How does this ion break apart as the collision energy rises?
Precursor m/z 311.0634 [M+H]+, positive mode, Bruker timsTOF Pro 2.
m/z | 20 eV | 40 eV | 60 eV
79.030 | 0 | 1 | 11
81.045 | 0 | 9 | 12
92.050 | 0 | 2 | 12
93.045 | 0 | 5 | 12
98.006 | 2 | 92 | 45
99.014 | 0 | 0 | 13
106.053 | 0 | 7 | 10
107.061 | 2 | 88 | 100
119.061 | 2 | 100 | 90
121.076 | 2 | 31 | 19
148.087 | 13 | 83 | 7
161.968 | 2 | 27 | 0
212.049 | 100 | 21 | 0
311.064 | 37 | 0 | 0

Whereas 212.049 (C8H10N3O2S+) is the most intense fragment under gentle conditions, 107.061 (C6H7N2+) prevails under harsh ones.
MolecularFormula:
C12H14N4O2S2
SMILES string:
Cc1ncc(S(=O)(=O)N2CCC(c3cnccn3)C2)s1
